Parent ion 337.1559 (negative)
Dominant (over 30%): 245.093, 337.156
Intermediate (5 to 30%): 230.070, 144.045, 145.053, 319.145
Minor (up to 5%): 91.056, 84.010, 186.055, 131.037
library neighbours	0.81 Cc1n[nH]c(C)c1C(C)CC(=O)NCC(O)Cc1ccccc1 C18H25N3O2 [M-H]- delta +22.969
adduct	[M-H]-
candidate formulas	C20H22N2O3 (+0.4 ppm), C8H22F4N8S (+2.2 ppm), C13H27FN4OS2 (+6.3 ppm), C18H19FN6 (-6.9 ppm), C8H19F5N8O (+8.8 ppm); 45 CHNOPSFCl formulas within 10 ppm
formula	C20H22N2O3
fragments	245.093 C13H13N2O3-, 230.070 C12H10N2O3-, 144.045 C9H6NO-
smiles	COc1ccc2[nH]cc(CC(=O)NCC(O)Cc3ccccc3)c2c1
instrument	Bruker timsTOF Pro 2
collision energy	20/40/60 eV combined
ccs	178.9
